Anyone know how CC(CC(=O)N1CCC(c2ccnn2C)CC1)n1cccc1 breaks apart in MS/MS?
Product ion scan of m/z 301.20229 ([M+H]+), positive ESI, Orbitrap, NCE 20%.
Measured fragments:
m/z (Th)	Int.	assignment
94.06522	47	C6H8N+
136.07591	26	C8H10NO+
166.13419	67	C9H16N3+
192.11350	20	C10H14N3O+
208.14488	3	C11H18N3O+
234.16054	52	C13H20N3O+
301.20297	100	C17H25N4O+
